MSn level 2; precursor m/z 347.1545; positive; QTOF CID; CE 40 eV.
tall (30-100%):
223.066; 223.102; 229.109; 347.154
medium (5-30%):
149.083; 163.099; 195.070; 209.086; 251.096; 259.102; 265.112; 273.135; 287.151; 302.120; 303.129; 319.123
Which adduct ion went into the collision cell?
[M+H]+
Formula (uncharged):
C17H22N4O2S
Resolved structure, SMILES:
Cc1ccc(C2CN(c3cc(N4CCSCC4)ncn3)CCO2)o1
